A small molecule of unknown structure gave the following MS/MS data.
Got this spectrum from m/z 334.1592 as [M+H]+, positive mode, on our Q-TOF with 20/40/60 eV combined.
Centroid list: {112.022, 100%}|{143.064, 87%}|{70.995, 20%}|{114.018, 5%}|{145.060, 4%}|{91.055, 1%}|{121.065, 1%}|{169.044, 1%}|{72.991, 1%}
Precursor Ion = C17H24N3O2S+
Formula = C17H23N3O2S
Rdbe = 8
Groups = urea; benzene ring; thiazole
Smiles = Cc1cccc(OCC(C)NC(=O)N(C)Cc2csc(C)n2)c1
